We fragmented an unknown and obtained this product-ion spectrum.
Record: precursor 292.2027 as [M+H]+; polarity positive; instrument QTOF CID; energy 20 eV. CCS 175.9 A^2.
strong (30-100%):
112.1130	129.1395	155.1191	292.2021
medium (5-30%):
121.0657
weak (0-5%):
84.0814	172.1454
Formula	C16H25N3O2
Smiles	CCN1CCCC(NC(=O)NC(C)c2cccc(O)c2)C1
